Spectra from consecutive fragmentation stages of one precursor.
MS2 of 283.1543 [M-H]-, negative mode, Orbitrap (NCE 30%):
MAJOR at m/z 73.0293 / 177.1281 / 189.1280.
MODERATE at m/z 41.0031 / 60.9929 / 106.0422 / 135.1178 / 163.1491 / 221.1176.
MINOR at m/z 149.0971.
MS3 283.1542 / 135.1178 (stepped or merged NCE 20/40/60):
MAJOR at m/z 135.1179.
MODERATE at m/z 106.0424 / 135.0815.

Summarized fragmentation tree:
C15H23O5-, minus C5H8O5 gives C10H15-
1. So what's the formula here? C15H24O5
2. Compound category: Lipids and lipid-like molecules > Fatty Acyls > Fatty acids and conjugates
3. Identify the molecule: (4E,6E)-2-(hydroxymethyl)-3-(3-methoxy-3-oxopropyl)deca-4,6-dienoic acid
4. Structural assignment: CCCC=CC=CC(CCC(=O)OC)C(CO)C(=O)O
